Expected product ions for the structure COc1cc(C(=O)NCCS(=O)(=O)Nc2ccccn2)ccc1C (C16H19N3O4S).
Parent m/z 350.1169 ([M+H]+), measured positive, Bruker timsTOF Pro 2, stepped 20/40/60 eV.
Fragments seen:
{"mz_values": [350.1172, 256.0644, 192.1028, 185.0386, 177.0796, 149.0609, 121.0656, 106.0427, 95.0616, 91.0555, 78.0393, 77.0399],
 "intensity_values": [15, 17, 71, 3, 3, 100, 21, 5, 22, 27, 3, 6]}
